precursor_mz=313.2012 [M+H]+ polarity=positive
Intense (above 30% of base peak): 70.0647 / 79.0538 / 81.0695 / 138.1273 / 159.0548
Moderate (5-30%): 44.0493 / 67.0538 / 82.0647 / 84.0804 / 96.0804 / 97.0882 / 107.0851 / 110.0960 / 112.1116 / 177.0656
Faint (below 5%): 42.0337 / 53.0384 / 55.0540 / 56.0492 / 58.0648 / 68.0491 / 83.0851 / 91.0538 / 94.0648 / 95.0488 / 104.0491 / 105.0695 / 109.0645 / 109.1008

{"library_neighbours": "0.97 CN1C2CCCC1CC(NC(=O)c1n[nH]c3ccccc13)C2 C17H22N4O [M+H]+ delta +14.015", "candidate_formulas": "C10H28N6O3S (-1.4 ppm), C8H22F2N10O (-2.2 ppm), C18H24N4O (-3.5 ppm); 12 CHNOPSFCl formulas within 5 ppm", "formula": "C18H24N4O", "fragments": "159.0548 C9H7N2O+, 138.1273 C9H16N+, 70.0647 C4H8N+", "diagnostic_ions": "84.0804 = tetrahydropyridinium (piperidine type)", "class": "Benzopyrazoles / Indazoles", "smiles": "c1ccc2c(C(=O)NC3CC4CCCC(C3)N4C)nn(C)c2c1", "name": "exo-Granisetron", "instrument": "Orbitrap ID-X", "collision_energy": "NCE 60%"}
